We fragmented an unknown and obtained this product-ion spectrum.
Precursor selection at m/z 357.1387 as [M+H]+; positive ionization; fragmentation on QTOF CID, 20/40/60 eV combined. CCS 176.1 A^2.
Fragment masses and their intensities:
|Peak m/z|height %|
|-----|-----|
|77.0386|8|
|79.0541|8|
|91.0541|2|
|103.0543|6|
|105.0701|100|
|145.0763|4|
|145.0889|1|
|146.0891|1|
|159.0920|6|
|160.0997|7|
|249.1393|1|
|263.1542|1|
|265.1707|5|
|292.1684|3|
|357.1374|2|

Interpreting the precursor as [M+H]+ gives M = 357.1387 - 1.0073, i.e. 356.1314 Da.
For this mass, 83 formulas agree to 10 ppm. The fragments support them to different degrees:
C15H21FN4O3S -1.2 ppm, 96%
C9H22FN8O2PS +1.7 ppm, 97%
C18H20N4O2S +2.0 ppm, 99%
C16H22FN2O4P +3.7 ppm, 97%
C15H19ClF2N6 -3.8 ppm, 97%
The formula C18H20N4O2S best accounts for the observed fragments, at +2.0 ppm and RDBE 11.
Sub-formulas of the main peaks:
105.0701 C8H9+, loss of C10H12N4O2S
103.0543 C8H7+, loss of C10H14N4O2S
79.0541 C6H7+, loss of C12H14N4O2S
77.0386 C6H5+, loss of C12H16N4O2S; phenyl
Possible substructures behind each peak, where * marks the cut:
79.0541 *c1ccc(*)cc1
77.0386 *c1ccc(*)cc1
We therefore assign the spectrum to Cc1ccc(CS(=O)(=O)Cc2nnnn2-c2c(C)cccc2C)cc1, a compound of formula C18H20N4O2S.
